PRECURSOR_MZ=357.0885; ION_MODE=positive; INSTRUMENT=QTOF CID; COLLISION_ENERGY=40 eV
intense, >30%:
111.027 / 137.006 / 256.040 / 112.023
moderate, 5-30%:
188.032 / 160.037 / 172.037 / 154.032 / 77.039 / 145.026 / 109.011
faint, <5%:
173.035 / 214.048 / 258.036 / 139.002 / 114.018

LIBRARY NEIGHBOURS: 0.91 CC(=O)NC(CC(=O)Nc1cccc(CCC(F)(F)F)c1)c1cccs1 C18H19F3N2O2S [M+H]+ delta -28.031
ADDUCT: [M+H]+
FORMULA: C16H15F3N2O2S
SMILES: CC(=O)NC(CC(=O)Nc1cccc(C(F)(F)F)c1)c1cccs1
NAME: 3-acetamido-3-(thiophen-2-yl)-N-[3-(trifluoromethyl)phenyl]propanamide
